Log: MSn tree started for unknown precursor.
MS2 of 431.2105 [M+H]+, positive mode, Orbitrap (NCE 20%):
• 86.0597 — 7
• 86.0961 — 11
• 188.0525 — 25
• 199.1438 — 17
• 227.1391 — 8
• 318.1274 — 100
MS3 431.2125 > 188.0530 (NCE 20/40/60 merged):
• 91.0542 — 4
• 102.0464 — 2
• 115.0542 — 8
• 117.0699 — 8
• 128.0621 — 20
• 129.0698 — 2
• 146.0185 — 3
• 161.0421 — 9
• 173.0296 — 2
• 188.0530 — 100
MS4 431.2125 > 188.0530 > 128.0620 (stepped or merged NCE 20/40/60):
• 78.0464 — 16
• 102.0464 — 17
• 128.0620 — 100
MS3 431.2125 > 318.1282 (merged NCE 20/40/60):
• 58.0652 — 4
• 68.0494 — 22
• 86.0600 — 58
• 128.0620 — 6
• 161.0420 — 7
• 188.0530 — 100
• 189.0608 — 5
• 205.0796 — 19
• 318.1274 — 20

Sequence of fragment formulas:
C22H31N4O3S+ -(C11H21N3O3)-> C11H10NS+
C22H31N4O3S+ -(C6H11NO)-> C16H20N3O2S+
Formula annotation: C22H30N4O3S. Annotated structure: Cc1ncsc1-c1ccc(CNC(=O)C2CC(O)CN2C(=O)C(N)C(C)(C)C)cc1.
